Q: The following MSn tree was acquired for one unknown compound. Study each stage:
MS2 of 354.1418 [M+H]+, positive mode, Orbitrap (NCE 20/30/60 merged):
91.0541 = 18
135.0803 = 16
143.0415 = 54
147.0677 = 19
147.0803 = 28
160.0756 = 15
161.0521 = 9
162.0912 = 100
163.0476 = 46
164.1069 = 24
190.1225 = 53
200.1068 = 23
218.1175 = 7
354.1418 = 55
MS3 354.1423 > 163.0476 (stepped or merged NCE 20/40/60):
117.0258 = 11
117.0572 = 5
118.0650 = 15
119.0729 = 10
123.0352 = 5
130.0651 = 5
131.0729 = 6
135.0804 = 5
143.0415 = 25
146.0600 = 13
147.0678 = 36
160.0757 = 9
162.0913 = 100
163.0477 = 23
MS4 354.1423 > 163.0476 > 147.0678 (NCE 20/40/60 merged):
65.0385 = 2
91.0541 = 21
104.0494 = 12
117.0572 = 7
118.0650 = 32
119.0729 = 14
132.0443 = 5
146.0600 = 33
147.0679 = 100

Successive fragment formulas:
C17H19F3N3O2+ -(C11H13NO2)-> C6H6F3N2+
- Suggest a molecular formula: C17H18F3N3O2
- Annotation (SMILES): c1(C(F)(F)F)ccn(C(C)C(=O)N2CCc3cccc(OC)c3C2)n1
